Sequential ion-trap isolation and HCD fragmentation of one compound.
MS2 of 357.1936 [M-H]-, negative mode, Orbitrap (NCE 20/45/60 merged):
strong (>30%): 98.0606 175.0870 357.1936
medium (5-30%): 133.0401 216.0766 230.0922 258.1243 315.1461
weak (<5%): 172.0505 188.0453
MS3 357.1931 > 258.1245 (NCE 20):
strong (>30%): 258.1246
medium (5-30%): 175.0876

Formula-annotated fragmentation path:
C19H25N4O3- -(C5H9NO)-> C14H16N3O2-
formula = C19H26N4O3
smiles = CC(CNC(=O)c1ccc2c(c1)NC(=O)CCN2C)N1CCCCC1=O
